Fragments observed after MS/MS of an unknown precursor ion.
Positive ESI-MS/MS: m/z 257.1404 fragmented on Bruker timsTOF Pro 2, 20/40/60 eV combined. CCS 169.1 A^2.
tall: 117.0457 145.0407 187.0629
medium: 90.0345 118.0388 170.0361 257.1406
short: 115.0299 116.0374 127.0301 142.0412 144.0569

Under [M+H]+, neutral M equals 257.1404 - 1.0073 = 256.1331 Da.
Searched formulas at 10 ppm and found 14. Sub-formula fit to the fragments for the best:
C6H18ClFN8 +1.7 ppm, 63%
C14H16N4O +2.8 ppm, 95%
C10H21FO6 +3.5 ppm, 36%
C7H13FN10 +8.8 ppm, 32%
Scoring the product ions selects C14H16N4O (mass error +2.8 ppm, RDBE 9).
Fragment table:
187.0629 C9H7N4O+, loss of C5H10
170.0361 C9H4N3O+, loss of C5H13N
145.0407 C8H5N2O+, loss of C6H12N2
142.0412 C8H4N3+, loss of C6H13NO
117.0457 C7H5N2+, loss of C7H12N2O
90.0345 C6H4N+, loss of C8H13N3O
Substructures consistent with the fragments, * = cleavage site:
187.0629 *c1noc(-c2ccc(C#N)nc2C)n1
117.0457 *c1ccc(C#N)nc1C
90.0345 *c1ccc(*)c(C)n1
The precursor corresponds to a C14H16N4O species with structure n1oc(-c2ccc(C#N)nc2C)nc1C(C)(C)CC.
